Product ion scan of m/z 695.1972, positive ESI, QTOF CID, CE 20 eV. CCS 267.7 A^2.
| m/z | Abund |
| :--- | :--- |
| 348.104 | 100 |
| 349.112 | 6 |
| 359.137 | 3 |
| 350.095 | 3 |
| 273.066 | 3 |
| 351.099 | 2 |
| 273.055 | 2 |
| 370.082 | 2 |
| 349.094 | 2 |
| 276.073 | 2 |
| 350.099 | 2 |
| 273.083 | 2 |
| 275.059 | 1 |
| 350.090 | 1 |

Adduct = [2M+H]+
Neutral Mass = 347.0940
Formula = C16H17N3O4S
Rdbe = 10
